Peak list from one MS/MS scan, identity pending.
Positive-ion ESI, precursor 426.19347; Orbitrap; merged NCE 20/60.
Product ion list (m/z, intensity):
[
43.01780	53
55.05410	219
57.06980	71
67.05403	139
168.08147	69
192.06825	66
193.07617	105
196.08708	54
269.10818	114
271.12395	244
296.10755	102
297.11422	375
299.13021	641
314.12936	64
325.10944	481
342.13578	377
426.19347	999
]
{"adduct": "[M+H]+", "precursor_ion": "C25H24N5O2+", "fragments": "342.13578 C20H16N5O+, 325.10944 C20H13N4O+, 299.13021 C19H15N4+, 297.11422 C19H13N4+, 193.07617 C13H9N2+, 67.05403 C5H7+, 57.06980 C4H9+, 55.05410 C4H7+", "diagnostic_ions": "57.06980 = butyl cation", "formula": "C25H23N5O2", "rdbe": "17", "groups": "amide, benzene ring, pyridine, pyrazole", "smiles": "O=C(NC1CCOCC1)c1ccc(-c2cc(-c3cn[nH]c3-c3ccccn3)ccn2)cc1"}
